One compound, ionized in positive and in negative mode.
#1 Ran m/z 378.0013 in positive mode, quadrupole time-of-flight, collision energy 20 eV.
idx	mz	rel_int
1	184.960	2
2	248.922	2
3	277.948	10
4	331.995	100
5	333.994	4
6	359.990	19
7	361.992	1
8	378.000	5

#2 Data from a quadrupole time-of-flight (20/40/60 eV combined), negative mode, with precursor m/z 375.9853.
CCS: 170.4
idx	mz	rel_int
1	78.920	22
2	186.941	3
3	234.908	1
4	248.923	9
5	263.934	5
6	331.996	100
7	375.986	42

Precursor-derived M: 376.9940 from 378.0013 as [M+H]+, 376.9926 from 375.9853 as [M-H]-.
1. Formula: C13H16BrNO5S
2. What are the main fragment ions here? from the [M+H]+ precursor, 359.990 C13H15BrNO4S+; 331.995 C12H15BrNO3S+; 277.948 C8H9BrNO3S+
3. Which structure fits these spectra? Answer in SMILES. COc1cc(Br)cc(S(=O)(=O)N2CCCC(C(=O)O)C2)c1
